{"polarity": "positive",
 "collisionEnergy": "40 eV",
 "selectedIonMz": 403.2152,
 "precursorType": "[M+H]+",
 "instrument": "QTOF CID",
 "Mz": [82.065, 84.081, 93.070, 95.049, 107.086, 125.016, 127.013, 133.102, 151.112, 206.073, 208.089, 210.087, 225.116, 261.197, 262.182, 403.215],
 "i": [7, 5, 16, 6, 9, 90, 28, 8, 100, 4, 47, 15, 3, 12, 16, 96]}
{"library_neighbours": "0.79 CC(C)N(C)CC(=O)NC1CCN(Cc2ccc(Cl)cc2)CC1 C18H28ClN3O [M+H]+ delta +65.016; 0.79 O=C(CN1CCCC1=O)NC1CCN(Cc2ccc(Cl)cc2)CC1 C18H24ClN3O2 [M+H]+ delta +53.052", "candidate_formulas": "C12H30N6O9 (+1.2 ppm), C23H31ClN2O2 (+1.3 ppm), C14H27FN10OS (+1.3 ppm), C14H30N10S2 (-4.3 ppm); 91 CHNOPSFCl formulas within 10 ppm", "formula": "C23H31ClN2O2", "fragments": "262.182 C16H24NO2+, 208.089 C12H15ClN+, 151.112 C10H15O+, 125.016 C7H6Cl+, 93.070 C7H9+", "smiles": "Clc1ccc(CN2CCC(NC(=O)C34CC5CC(CC(O)(C5)C3)C4)CC2)cc1"}
